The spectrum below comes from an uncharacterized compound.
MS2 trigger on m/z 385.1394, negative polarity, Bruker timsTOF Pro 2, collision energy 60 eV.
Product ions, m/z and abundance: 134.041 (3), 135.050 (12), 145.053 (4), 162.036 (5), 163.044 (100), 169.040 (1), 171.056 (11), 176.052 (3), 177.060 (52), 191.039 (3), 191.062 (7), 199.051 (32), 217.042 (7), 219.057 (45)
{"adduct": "[M-H]-", "formula": "C21H23FN2O2S", "smiles": "O=C1CCc2cc(C(=O)NCC3(c4cccs4)CCCCC3)c(F)cc2N1", "name": "7-fluoro-2-oxo-N-{[1-(thiophen-2-yl)cyclohexyl]methyl}-1,2,3,4-tetrahydroquinoline-6-carboxamide"}
